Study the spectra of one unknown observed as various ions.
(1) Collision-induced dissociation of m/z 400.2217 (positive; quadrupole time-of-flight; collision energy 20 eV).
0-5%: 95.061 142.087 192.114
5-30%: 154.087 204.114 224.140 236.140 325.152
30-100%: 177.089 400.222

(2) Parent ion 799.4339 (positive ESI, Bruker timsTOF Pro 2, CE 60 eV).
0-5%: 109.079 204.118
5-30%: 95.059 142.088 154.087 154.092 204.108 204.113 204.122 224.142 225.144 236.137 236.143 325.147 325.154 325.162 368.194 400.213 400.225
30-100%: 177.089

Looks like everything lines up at 399.2144 from 400.2217 as [M+H]+, 399.2133 from 799.4339 as [2M+H]+ neutral.
1. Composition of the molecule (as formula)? C18H25N9O2
2. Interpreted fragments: from the [2M+H]+ precursor, 177.089 C7H9N6+; 154.087 C8H12NO2+; 142.088 C7H12NO2+; 109.079 C6H9N2+
3. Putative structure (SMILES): C(Nc1nc(N)nc2c1cnn2C)C1CC(=O)N(CCOC)C1c1cnn(C)c1
